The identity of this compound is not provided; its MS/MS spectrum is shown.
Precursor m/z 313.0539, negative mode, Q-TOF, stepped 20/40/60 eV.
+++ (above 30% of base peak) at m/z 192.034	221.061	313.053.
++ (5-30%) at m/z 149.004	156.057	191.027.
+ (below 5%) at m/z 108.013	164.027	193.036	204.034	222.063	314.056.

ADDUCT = [M-H]-
FORMULA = C12H15ClN4O2S
SMILES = CCS(=O)(=O)NCCc1nc(-c2ccc(Cl)cc2)n[nH]1
